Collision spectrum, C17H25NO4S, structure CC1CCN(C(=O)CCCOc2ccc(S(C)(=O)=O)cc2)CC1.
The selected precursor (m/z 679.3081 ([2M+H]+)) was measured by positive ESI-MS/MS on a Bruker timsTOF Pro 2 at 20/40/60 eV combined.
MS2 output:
m/e,I(rel),ion
100.1124,5,C6H14N+
168.1386,23,C10H18NO+
340.1578,100,C17H26NO4S+
